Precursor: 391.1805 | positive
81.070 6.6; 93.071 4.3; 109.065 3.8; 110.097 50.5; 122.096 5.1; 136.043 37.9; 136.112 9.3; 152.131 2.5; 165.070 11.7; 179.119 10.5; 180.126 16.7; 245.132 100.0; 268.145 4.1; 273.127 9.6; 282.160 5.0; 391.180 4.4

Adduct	[M+H]+
Candidate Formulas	C19H26N4O3S (+1.7 ppm), C18H28ClFN2O4 (+2.7 ppm), C12H26F3N6O3P (-6.1 ppm), C19H29ClF2N2S (+6.2 ppm); 104 CHNOPSFCl formulas within 10 ppm
Formula	C19H26N4O3S
Precursor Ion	C19H27N4O3S+
Smiles	C1C2CCCC2(c2nc(-c3ccccc3)no2)CN1CCNS(=O)(=O)CC
Instrument	Bruker timsTOF Pro 2
Collision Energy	40 eV
Ccs	189.1
